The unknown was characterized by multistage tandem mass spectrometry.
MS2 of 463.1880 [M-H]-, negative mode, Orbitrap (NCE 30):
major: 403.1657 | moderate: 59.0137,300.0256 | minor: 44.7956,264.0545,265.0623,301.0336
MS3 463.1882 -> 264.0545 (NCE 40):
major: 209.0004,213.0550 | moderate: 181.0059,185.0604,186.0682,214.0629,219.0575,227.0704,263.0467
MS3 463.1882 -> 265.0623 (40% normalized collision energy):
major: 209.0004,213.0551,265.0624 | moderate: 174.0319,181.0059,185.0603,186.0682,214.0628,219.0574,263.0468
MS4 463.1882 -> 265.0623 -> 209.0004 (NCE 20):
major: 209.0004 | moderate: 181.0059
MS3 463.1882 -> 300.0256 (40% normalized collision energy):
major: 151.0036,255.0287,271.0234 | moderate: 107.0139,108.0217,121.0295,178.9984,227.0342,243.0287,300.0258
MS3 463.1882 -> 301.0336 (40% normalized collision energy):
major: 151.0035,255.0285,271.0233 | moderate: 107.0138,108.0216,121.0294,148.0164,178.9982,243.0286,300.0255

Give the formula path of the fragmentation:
C25H32ClO6- -(C11H19O3)-> C14H13ClO3-
C25H32ClO6- -(C11H18O3)-> C14H14ClO3- -(C4H8)-> C10H6ClO3-
- Give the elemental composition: C25H33ClO6
- Report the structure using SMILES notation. C(CC1(C)C(C)CCC(=O)C1C)(OC(C)=O)C(C)=CCc1c(O)c(Cl)c(C)c(C=O)c1O
- Which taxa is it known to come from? Neonectria coccinea, Nectria selenosporii
